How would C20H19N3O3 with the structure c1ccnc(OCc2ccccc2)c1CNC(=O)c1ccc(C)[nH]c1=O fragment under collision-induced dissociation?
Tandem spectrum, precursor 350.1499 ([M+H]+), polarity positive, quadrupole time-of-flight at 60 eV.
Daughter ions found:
65.039 -- 3
80.050 -- 5 <C5H6N+>
91.054 -- 100 <C7H7+>
108.045 -- 8 <C6H6NO+>
136.040 -- 16 <C7H6NO2+>
Ion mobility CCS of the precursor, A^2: 186.7
